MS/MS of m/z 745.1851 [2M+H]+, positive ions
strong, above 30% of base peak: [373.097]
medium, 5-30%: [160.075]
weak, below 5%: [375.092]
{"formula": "C17H16N4O4S", "smiles": "O=S(=O)(Nc1cccc(-n2cnnc2)c1)c1ccc2c(c1)OCCCO2", "name": "N-[3-(4H-1,2,4-triazol-4-yl)phenyl]-3,4-dihydro-2H-1,5-benzodioxepine-7-sulfonamide", "instrument": "Bruker timsTOF Pro 2", "collision_energy": "stepped 20/40/60 eV", "ccs": "274.1"}
